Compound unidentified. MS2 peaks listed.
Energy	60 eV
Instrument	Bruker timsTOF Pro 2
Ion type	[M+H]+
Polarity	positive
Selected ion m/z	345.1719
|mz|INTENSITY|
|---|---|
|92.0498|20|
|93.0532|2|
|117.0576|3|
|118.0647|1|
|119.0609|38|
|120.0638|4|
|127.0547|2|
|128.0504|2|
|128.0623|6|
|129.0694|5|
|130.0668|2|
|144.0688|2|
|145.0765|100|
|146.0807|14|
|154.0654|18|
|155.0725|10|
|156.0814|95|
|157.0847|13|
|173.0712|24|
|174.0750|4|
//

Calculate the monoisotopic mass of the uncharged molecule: 344.1637. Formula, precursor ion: C21H21N4O+. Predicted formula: C21H20N4O. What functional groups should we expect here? amide; benzene ring; pyridine; imidazole. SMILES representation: Cc1cccn2cc(CC(=O)NCCc3cccc4cccnc34)nc12. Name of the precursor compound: 2-{8-methylimidazo[1,2-a]pyridin-2-yl}-N-[2-(quinolin-8-yl)ethyl]acetamide.
